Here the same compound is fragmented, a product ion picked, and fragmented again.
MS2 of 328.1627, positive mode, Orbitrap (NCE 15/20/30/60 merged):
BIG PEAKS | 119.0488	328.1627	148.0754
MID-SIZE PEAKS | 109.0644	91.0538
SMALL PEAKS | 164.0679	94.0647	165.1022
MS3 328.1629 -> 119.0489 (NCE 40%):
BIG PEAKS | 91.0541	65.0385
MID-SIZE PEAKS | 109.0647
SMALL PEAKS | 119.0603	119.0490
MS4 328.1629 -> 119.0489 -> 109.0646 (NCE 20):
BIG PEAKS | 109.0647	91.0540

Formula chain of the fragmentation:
C16H21F3N3O+ -(C8H14F3N3)-> C8H7O+
ADDUCT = [M+H]+
FORMULA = C16H20F3N3O
SMILES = NCCc1ccc(C(=O)NCC23CNCC2(C(F)(F)F)C3)cc1
